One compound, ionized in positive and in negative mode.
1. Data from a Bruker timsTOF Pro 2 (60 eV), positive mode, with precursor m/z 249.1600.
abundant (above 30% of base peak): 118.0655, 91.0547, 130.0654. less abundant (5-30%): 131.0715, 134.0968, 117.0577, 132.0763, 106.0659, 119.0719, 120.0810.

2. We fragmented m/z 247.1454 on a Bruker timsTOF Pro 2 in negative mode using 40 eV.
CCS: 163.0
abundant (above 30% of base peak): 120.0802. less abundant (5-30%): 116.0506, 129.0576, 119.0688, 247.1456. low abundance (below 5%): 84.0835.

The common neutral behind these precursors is 248.1527 from 249.1600 as [M+H]+, 248.1527 from 247.1454 as [M-H]-.
1. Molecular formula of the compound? C14H20N2O2
2. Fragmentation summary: from the [M-H]- precursor, 129.0576 C9H7N-, 120.0802 C8H10N-, 116.0506 C8H6N-, 84.0835 C5H10N-
3. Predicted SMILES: CCC(C(=O)O)N1CCN(C)c2ccccc2C1
4. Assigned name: 2-(1-methyl-2,3,4,5-tetrahydro-1H-1,4-benzodiazepin-4-yl)butanoic acid
